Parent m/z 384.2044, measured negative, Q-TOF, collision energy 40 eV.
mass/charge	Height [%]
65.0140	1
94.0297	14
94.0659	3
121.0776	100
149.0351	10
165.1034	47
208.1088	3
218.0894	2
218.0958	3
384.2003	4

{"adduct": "[M-H]-", "candidate_formulas": "C20H27N5O3 (+0.7 ppm), C19H32ClN3O3 (-4.0 ppm), C19H31NO7 (+4.2 ppm), C15H33FN3O5P (-6.5 ppm); 51 CHNOPSFCl formulas within 10 ppm", "formula": "C20H27N5O3", "fragments": "208.1088 C10H14N3O2-; 165.1034 C9H13N2O-; 149.0351 C7H5N2O2-; 121.0776 C7H9N2-; 94.0659 C6H8N-", "smiles": "N(Cc1cccnc1N1CCOCC1)C(=O)c1c2c(nn1C)C(C)OC(C)C2"}
